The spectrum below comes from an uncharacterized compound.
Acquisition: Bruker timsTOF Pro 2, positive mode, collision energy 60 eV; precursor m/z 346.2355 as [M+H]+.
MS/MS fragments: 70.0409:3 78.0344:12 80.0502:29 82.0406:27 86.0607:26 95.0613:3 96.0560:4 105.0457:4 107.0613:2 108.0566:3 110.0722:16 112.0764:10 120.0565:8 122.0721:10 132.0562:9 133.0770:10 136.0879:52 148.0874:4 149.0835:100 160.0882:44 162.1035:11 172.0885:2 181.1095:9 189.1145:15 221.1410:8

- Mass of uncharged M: 345.2277
- Parent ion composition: C17H28N7O+
- Annotate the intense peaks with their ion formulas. 160.0882 C9H10N3+; 149.0835 C7H9N4+; 136.0879 C7H10N3+
- Annotate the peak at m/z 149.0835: C7H9N4+
- For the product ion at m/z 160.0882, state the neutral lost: C8H18N4O
- Which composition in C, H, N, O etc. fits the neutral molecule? C17H27N7O
- What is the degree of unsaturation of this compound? 8
- Which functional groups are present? methoxy, tertiary amine, pyrrolidine
- Report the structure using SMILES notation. COC1CC(c2nc(C3CC3)n[nH]2)N(Cc2ncnn2C(C)(C)C)C1
